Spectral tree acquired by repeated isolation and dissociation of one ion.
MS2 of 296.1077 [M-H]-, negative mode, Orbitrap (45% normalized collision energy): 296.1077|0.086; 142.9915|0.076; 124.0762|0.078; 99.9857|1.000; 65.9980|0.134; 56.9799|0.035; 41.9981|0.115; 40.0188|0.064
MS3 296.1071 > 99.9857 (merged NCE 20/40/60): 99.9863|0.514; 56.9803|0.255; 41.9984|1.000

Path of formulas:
C13H18N3O3S- -(C10H16N2O2)-> C3H2NOS-
Formula	C13H19N3O3S
Smiles	CCNC(=O)CC1CCCCN1C(=O)c1csc(=O)[nH]1
